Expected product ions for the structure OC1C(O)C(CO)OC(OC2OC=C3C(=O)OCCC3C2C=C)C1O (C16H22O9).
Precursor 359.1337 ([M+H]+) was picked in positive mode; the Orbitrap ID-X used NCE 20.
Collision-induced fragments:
197.0810 (999, C10H13O4+), 127.0388 (357, C6H7O3+), 179.0705 (143, C10H11O3+), 111.0802 (29, C7H11O+), 151.0753 (23, C9H11O2+)
